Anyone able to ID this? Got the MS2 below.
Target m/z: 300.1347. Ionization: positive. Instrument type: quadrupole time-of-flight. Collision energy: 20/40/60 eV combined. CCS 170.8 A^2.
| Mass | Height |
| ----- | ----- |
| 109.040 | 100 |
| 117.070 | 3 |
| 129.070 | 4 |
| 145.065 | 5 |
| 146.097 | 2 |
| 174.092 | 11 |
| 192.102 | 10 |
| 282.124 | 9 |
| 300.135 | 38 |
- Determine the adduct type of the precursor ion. [M+H]+
- Formula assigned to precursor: C16H18N3O3+
- Product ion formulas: 192.102 C11H14NO2+; 174.092 C11H12NO+; 109.040 C5H5N2O+
- State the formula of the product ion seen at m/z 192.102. C11H14NO2+
- What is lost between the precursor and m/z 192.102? C5H4N2O
- Which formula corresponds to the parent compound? C16H17N3O3
- Any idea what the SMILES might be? Cc1cc(C(=O)N2CC(C(=O)O)C(c3ccccc3)C2)n[nH]1
